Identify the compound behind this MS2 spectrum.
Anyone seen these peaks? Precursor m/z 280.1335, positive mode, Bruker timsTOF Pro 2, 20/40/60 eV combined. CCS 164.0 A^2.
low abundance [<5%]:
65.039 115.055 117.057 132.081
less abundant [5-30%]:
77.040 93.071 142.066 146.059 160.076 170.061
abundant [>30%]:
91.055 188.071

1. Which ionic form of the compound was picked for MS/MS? [M+H]+
2. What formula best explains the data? C18H17NO2
3. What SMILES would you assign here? Cc1cccc(N2C(=O)C3C(C2=O)C2C=CC3C23CC3)c1
